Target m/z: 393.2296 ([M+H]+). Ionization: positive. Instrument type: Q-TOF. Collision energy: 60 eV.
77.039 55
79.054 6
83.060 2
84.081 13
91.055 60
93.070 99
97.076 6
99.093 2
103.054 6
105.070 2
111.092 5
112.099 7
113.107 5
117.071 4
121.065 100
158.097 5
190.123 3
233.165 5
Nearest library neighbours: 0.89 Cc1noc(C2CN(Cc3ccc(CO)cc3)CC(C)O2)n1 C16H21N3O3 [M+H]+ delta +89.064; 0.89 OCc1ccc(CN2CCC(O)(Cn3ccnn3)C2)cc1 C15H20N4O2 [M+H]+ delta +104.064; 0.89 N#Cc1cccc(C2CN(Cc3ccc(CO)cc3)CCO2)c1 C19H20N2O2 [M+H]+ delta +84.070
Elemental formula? C23H28N4O2
Annotate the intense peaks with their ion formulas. 121.065 C8H9O+, 93.070 C7H9+, 91.055 C7H7+
Which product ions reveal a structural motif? 91.055 = benzyl/tropylium, 77.039 = phenyl
Annotated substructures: alcohol; tertiary amine; benzene ring; piperazine
2D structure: Cc1ccc(-c2noc(C(C)N3CCN(Cc4ccc(CO)cc4)CC3)n2)cc1
